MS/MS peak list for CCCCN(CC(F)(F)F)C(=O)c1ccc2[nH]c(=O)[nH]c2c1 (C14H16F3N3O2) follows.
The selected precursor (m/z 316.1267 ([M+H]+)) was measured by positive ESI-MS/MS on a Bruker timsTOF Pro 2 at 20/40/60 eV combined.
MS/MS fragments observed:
#	M/Z	Abundance	ion
1	80.0500	0.03	C5H6N+
2	92.0500	0.04	C6H6N+
3	93.0566	0.02	C6H7N+
4	105.0451	0.16	C6H5N2+
5	106.0101	0.09	C3H2F2NO+
6	107.0608	0.09	C6H7N2+
7	126.0162	0.02	C3H3F3NO+
8	133.0399	0.26	C7H5N2O+
9	135.0554	0.33	C7H7N2O+
10	161.0347	0.68	C8H5N2O2+
11	260.0645	0.16	C10H9F3N3O2+
12	316.1271	1.00	C14H17F3N3O2+
